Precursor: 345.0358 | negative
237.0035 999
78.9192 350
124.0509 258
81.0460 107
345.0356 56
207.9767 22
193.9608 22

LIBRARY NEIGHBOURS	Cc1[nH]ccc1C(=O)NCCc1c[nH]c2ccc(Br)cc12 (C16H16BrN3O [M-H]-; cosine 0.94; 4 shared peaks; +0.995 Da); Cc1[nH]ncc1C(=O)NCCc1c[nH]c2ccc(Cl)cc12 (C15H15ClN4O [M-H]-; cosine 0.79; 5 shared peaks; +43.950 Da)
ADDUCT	[M-H]-
NEUTRAL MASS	346.0429
FORMULA	C15H15BrN4O
FRAGMENTS	237.0035 C10H10BrN2-; 124.0509 C5H6N3O-; 78.9192 Br-
DIAGNOSTIC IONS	78.9192 = bromide
SMILES	c1cc2[nH]cc(CCNC(=O)c3cn[nH]c3C)c2cc1Br
INSTRUMENT	Bruker timsTOF Pro 2
COLLISION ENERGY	40 eV
CCS	170.1
